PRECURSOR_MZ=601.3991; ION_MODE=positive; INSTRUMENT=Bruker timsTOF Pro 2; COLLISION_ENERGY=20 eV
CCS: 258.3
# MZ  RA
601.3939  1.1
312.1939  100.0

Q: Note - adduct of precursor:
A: [2M+Na]+
Q: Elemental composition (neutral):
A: C18H27NO2
Q: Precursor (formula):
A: C36H54N2NaO4+
Q: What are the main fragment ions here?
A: 312.1939 C18H27NNaO2+
